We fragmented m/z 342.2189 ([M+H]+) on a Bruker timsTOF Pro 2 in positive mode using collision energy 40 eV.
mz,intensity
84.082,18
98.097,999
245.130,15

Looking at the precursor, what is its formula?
C20H28N3O2+
Identify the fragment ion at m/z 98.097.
C6H12N+
Molecular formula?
C20H27N3O2
What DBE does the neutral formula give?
9
Give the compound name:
N-{1-[(piperidin-4-yl)methyl]piperidin-3-yl}-1-benzofuran-2-carboxamide
SMILES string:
O=C(NC1CCCN(CC2CCNCC2)C1)c1cc2ccccc2o1
